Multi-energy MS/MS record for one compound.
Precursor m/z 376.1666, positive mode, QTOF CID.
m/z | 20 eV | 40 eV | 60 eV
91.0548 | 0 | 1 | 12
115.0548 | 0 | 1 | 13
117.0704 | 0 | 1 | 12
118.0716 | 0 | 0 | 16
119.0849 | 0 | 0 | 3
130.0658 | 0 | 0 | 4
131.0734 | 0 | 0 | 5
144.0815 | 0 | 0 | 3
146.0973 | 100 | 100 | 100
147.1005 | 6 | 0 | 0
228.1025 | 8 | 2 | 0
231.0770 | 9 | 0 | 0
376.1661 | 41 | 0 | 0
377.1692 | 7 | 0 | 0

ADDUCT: [M+H]+
FORMULA: C22H21N3O3
SMILES: C1C(C(=O)N2CC(=O)Nc3ccccc32)CC(=O)N1c1ccc2c(c1)CCC2
